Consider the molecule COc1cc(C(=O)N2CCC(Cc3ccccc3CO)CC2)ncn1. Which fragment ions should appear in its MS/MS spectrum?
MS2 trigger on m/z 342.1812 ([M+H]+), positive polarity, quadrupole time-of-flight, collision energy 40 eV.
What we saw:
143.0858:100 109.0402:98 105.0704:82 137.0351:60 166.0619:51 129.0703:43 82.0659:36 156.0940:29 128.0625:26 145.1017:23 171.1186:23 218.0944:17 324.1705:16 142.0785:12 200.0821:9 80.0508:7 115.0546:7 117.0711:6 130.0789:6 214.1218:5
Collision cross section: 177.0
